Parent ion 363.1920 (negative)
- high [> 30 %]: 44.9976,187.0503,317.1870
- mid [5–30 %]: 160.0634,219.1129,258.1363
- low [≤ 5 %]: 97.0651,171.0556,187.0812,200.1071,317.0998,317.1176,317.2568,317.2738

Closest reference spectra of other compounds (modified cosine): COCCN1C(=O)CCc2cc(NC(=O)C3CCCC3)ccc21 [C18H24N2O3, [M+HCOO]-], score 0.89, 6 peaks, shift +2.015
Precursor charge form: [M+HCOO]-
Deduce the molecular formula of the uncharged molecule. C18H26N2O3
Structure, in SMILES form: COCCN1C(=O)CCc2cc(NC(=O)CC(C)(C)C)ccc21
Name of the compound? N-[1-(2-METHOXYETHYL)-2-OXO-1,2,3,4-TETRAHYDROQUINOLIN-6-YL]-3,3-DIMETHYLBUTANAMIDE
MS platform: Orbitrap ID-X
Which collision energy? merged NCE 15/20/60
